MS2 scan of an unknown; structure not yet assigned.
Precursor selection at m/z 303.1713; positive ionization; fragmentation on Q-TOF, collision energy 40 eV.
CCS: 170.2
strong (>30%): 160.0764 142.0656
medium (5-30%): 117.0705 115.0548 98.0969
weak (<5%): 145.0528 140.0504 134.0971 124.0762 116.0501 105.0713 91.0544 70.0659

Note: [M+H]+ assumed; M = 303.1713 - 1.0073 = 302.1640 Da.
How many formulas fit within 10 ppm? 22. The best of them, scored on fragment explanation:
C8H24FN6O3P +2.9 ppm, 96%
C17H22N2O3 +3.2 ppm, 99%
C15H19FN6 -5.0 ppm, 64%
C11H23N6O2P +6.7 ppm, 16%
Most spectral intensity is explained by C17H22N2O3; it sits at +3.2 ppm with RDBE 8.
Fragment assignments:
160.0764 C10H10NO+, loss of C7H13NO2
142.0656 C10H8N+, loss of C7H15NO3
140.0504 C10H6N+, loss of C7H17NO3
117.0705 C9H9+, loss of C8H14N2O3
115.0548 C9H7+, loss of C8H16N2O3
98.0969 C6H12N+, loss of C11H11NO3
Structural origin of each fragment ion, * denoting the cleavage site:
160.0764 *C(=O)N1CCc2ccccc2C1
117.0705 *CCc1ccccc1C*
115.0548 *CCc1ccccc1C*
98.0969 *N1CCCC(*)(C)C1
These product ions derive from CC1(C(=O)O)CCCN(C(=O)N2CCc3ccccc3C2)C1, molecular formula C17H22N2O3.
